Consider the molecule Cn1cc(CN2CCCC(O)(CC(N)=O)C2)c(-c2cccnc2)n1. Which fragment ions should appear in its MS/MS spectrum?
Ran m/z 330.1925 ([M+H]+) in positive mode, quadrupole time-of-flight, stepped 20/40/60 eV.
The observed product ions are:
SHORT (<5%): m/z 142.0531; 155.0611; 156.0613; 118.0632; 117.0574
MEDIUM (5-30%): m/z 131.0610; 143.0611; 145.0766; 157.0641; 105.0450
TALL (>30%): m/z 172.0878; 330.1930
Collision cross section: 172.7
